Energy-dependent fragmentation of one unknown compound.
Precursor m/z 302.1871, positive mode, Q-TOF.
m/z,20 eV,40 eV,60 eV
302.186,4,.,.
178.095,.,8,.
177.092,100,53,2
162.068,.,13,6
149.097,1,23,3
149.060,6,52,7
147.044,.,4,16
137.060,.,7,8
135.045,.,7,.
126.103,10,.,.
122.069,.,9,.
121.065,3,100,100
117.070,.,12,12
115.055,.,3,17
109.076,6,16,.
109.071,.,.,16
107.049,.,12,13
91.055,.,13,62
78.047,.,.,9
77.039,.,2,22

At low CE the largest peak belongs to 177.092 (C11H13O2+); by high CE, 121.065 (C8H9O+) is largest.
- What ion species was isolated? [M+H]+
- Which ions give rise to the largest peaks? 177.092 C11H13O2+; 149.097 C10H13O+; 149.060 C9H9O2+; 147.044 C9H7O2+; 126.103 C6H12N3+; 121.065 C8H9O+; 117.070 C9H9+; 115.055 C9H7+
- Molecular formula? C17H23N3O2
- Translate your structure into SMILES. COc1ccc2c(c1)C(NCCCn1cccn1)CCCO2
